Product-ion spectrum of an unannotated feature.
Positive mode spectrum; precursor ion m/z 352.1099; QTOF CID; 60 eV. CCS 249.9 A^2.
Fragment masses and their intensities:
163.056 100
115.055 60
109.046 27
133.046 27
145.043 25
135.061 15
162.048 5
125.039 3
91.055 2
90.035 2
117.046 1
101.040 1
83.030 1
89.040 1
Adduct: [M+H]+. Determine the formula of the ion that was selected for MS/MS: C19H15FN3O3+. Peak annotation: 163.056 C10H8FO+; 133.046 C9H6F+; 109.046 C7H6F+. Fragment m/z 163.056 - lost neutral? C9H7N3O2. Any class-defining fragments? 109.046 = fluorobenzyl. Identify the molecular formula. C19H14FN3O3. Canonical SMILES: Cc1c(CNC(=O)c2nc3ccccc3c(=O)[nH]2)oc2ccc(F)cc12.
